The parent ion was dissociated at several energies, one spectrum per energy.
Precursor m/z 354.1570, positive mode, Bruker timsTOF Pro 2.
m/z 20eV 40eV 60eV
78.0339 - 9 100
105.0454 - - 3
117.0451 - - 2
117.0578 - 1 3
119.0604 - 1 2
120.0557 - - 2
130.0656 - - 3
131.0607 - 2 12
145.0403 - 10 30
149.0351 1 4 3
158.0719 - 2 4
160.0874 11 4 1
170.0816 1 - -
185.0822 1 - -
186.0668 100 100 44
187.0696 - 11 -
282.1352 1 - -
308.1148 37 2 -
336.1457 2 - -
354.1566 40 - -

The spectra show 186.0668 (C10H8N3O+) as the strongest signal at low energy, with 78.0339 (C5H4N+) taking its place at high energy.
Question: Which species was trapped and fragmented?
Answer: [M+H]+
Question: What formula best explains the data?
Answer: C18H19N5O3
Question: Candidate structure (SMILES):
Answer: CCOC(=O)c1cc(NC(=O)c2cnn(-c3ccccn3)c2C)cn1C
Question: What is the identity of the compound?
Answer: ethyl 1-methyl-4-[5-methyl-1-(pyridin-2-yl)-1H-pyrazole-4-amido]-1H-pyrrole-2-carboxylate
